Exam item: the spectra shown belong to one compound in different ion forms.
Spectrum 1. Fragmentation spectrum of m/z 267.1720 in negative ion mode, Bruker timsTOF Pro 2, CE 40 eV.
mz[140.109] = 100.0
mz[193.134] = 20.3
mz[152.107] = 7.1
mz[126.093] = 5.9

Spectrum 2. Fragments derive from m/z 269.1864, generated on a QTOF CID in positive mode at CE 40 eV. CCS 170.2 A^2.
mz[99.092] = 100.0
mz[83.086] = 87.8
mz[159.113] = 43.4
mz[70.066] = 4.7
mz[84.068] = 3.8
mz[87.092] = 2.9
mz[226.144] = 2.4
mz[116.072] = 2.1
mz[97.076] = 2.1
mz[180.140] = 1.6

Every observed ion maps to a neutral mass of 268.1793 from 267.1720 as [M-H]-, 268.1791 from 269.1864 as [M+H]+.
formula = C14H24N2O3
fragments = from the [M+H]+ precursor, 159.113 C7H15N2O2+; 99.092 C5H11N2+; 84.068 C4H8N2+; 83.086 C6H11+; 70.066 C4H8N+
name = 3-(4-cyclohexanecarbonylpiperazin-1-yl)propanoic acid
smiles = O=C(O)CCN1CCN(C(=O)C2CCCCC2)CC1
